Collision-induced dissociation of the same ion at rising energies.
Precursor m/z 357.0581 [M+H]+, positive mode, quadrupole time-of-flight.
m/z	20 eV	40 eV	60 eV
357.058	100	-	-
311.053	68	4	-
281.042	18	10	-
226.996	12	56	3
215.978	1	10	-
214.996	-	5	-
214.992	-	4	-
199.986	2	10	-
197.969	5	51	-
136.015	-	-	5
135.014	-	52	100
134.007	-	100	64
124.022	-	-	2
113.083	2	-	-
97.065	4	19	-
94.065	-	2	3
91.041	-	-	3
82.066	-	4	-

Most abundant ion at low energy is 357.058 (C14H17N2O5S2+); at high energy it is 135.014 (C7H5NS+).
FRAGMENTS: 311.053 C13H15N2O3S2+; 281.042 C12H13N2O2S2+; 226.996 C8H7N2O2S2+; 197.969 C7H4NO2S2+; 135.014 C7H5NS+; 134.007 C7H4NS+; 97.065 C6H9O+
FORMULA: C14H16N2O5S2
SMILES: O=C(O)C1(CNS(=O)(=O)c2cnc3ccsc3c2)CCOCC1
NAME: 4-({thieno[3,2-b]pyridine-6-sulfonamido}methyl)oxane-4-carboxylic acid
